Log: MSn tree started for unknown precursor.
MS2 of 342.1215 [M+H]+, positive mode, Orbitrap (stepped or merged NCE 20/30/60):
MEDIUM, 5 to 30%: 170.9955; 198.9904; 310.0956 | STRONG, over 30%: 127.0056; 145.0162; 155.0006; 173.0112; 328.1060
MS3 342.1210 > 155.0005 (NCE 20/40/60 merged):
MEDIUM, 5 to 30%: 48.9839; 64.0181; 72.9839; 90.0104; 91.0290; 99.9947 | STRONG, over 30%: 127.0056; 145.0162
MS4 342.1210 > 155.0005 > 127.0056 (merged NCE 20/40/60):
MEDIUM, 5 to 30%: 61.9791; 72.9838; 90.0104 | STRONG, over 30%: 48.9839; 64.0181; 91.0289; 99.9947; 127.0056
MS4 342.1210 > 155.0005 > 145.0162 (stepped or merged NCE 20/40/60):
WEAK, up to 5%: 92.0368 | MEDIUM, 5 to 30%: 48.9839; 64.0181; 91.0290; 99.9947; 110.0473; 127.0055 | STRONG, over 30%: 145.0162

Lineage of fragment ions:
C15H21ClN3O4+ -(C9H17NO3)-> C6H4ClN2O+ -(CO)-> C5H4ClN2+
- So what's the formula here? C15H20ClN3O4
- Connectivity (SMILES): c1(NC(=O)NCC2CCCC(C)O2)cnc(C(=O)OC)c(Cl)c1
